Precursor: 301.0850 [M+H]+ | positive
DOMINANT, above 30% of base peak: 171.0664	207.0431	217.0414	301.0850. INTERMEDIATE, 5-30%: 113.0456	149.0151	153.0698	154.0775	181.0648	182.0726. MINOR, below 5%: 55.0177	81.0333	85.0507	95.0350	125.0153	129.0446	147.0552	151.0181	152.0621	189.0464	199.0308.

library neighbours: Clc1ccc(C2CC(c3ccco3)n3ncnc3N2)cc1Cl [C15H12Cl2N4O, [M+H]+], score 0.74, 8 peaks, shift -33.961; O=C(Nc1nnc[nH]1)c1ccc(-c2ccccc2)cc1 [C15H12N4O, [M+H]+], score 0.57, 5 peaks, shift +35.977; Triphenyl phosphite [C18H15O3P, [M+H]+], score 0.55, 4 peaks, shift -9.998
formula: C15H13ClN4O
fragments: 217.0414 C13H10ClO+; 207.0431 C9H8ClN4+; 171.0664 C9H7N4+; 154.0775 C12H10+; 153.0698 C12H9+
smiles: Clc1ccccc1C1CC(c2ccco2)n2ncnc2N1
name: 5-(2-chlorophenyl)-7-(2-furyl)-4,5,6,7-tetrahydro[1,2,4]triazolo[1,5-a]pyrimidine
instrument: Orbitrap ID-X
collision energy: merged NCE 15/20/30/60
